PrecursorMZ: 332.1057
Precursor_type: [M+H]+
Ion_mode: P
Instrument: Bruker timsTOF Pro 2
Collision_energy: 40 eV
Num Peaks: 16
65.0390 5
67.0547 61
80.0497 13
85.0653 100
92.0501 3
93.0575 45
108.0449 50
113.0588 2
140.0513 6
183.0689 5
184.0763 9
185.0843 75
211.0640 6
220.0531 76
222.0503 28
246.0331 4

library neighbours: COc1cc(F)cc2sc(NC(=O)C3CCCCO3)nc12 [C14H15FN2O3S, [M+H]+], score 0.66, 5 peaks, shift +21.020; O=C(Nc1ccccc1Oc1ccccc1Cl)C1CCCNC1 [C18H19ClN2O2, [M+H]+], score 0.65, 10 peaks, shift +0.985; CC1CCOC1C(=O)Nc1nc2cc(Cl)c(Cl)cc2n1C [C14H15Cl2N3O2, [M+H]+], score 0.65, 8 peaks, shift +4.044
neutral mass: 331.0975
formula: C18H18ClNO3
precursor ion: C18H19ClNO3+
fragments: 220.0531 C12H11ClNO+, 185.0843 C12H11NO+, 108.0449 C6H6NO+, 85.0653 C5H9O+, 67.0547 C5H7+
groups: amide, benzene ring, aryl chloride
smiles: O=C(Nc1ccccc1Oc1ccccc1Cl)C1CCOCC1
